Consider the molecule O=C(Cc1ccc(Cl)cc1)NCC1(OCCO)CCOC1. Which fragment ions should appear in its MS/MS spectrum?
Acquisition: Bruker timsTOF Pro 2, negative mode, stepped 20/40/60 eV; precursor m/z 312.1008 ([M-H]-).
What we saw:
large (above 30% of base peak): 125.017 [C7H6Cl-] / 312.101 [C15H19ClNO4-] / 94.030 [C5H4NO-] | medium (5-30%): 250.065 [C13H13ClNO2-] / 186.077 [C8H12NO4-] | small (below 5%): 99.045 [C5H7O2-] / 124.040 [C6H6NO2-] / 142.051 [C6H8NO3-]
Collision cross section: 182.7
